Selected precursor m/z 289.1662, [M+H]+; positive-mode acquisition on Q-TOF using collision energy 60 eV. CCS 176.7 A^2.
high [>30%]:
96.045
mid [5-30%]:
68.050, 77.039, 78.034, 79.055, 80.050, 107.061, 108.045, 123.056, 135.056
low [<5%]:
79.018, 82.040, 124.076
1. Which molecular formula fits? C15H20N4O2
2. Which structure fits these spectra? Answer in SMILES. CC(C)Cc1noc(Cn2cnc(C3CCC3)cc2=O)n1
3. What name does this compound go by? 6-cyclobutyl-3-{[3-(2-methylpropyl)-1,2,4-oxadiazol-5-yl]methyl}-3,4-dihydropyrimidin-4-one
